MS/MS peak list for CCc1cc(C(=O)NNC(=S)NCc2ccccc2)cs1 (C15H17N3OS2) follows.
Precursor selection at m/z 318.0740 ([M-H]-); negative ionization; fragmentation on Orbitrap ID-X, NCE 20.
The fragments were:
71.978	5
163.033	3
169.043	100
193.031	7
211.000	7
284.086	14
318.074	33
